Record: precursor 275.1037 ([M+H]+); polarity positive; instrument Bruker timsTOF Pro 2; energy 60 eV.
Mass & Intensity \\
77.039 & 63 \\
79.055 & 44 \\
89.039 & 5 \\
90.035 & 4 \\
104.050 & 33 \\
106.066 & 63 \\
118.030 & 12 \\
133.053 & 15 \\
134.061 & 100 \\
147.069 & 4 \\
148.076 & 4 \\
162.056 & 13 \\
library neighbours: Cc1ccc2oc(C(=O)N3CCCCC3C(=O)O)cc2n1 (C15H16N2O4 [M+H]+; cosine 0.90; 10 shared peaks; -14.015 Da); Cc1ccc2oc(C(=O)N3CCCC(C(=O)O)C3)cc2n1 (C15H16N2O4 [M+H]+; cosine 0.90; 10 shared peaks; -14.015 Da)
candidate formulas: C7H20ClN4O3P (+1.0 ppm), C17H13F3 (-1.9 ppm), C14H14N2O4 (+3.9 ppm), C9H15ClN6O2 (+7.0 ppm), C14H15ClN4 (-7.7 ppm); 32 CHNOPSFCl formulas within 10 ppm
formula: C14H14N2O4
fragments: 162.056 C9H8NO2+, 134.061 C8H8NO+, 133.053 C8H7NO+, 118.030 C7H4NO+, 106.066 C7H8N+, 104.050 C7H6N+, 90.035 C6H4N+
smiles: Cc1ccc2oc(C(=O)N3CCCC3C(=O)O)cc2n1
